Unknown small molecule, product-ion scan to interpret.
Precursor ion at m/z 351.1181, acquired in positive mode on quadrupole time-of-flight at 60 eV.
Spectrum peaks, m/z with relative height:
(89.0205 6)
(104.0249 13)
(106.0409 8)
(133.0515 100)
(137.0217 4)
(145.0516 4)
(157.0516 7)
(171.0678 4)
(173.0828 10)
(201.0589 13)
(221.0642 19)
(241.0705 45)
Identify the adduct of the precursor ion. [M+H]+. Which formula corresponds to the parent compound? C15H13F3N6O. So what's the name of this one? 4-[3-(3-cyclopropyl-1,2,4-oxadiazol-5-yl)-3-(trifluoromethyl)pyrrolidin-1-yl]pyrimidine-2-carbonitrile. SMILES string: N#Cc1nccc(N2CCC(c3nc(C4CC4)no3)(C(F)(F)F)C2)n1.
